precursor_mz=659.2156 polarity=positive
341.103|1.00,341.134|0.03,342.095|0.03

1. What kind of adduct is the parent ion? [2M+Na]+
2. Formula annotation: C17H19ClN2O2
3. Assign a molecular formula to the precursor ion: C34H38Cl2N4NaO4+
4. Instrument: Bruker timsTOF Pro 2
5. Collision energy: 40 eV
6. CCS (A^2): 261.4
